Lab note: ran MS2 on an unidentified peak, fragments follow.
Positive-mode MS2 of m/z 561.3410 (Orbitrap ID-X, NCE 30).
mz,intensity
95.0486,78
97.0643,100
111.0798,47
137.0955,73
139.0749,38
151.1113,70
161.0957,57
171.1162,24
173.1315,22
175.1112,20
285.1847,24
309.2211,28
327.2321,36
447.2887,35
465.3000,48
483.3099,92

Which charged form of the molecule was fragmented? [M+H]+. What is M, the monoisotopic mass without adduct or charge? 560.3349. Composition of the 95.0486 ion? C6H7O+. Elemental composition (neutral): C32H48O8. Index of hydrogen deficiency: 9. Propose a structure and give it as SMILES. CC(=O)OC(C)(C)C=CC(=O)C(C)(O)C1C(O)CC2(C)C3CC=C4C(CC(O)C(O)C4(C)C)C3(C)C(=O)CC12C. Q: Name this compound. CUCURBITACIN Q1.
